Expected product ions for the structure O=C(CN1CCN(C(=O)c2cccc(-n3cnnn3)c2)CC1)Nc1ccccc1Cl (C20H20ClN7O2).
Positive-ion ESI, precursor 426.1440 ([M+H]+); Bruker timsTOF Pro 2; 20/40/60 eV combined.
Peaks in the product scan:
Low | 426.1445; 398.1384; 214.0976
Mid | 188.0825; 99.0920; 90.0340
High | 243.1250; 145.0404; 117.0452
